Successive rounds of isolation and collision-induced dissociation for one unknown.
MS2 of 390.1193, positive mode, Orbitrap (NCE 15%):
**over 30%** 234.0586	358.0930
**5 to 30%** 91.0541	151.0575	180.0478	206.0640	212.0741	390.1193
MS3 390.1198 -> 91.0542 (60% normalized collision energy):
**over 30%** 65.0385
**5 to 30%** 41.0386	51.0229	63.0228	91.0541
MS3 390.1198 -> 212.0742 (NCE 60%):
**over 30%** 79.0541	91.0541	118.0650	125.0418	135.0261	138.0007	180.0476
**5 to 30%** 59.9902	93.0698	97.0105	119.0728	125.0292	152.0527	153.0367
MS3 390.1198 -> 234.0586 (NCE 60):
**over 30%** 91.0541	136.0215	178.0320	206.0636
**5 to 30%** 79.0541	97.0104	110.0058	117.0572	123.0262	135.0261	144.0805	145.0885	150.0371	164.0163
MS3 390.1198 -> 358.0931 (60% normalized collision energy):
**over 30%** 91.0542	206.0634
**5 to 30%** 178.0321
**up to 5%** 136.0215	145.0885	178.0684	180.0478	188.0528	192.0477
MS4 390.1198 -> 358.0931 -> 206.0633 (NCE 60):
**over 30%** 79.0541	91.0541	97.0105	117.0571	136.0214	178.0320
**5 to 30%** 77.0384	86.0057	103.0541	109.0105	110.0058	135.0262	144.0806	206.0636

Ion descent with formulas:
C20H24NO3S2+ -(C13H17NO3S2)-> C7H7+
C20H24NO3S2+ -(C10H10OS)-> C10H14NO2S+
C20H24NO3S2+ -(C8H12OS)-> C12H12NO2S+
C20H24NO3S2+ -(CH4O)-> C19H20NO2S2+ -(C8H8OS)-> C11H12NOS+
Adduct: [M+H]+. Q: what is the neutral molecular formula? C20H23NO3S2. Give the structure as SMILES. COC(=O)c1c(NC(=O)C(C)SCc2ccccc2)sc2c1CCCC2. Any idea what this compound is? methyl 2-{[2-(benzylsulfanyl)propanoyl]amino}-4,5,6,7-tetrahydro-1-benzothiophene-3-carboxylate.
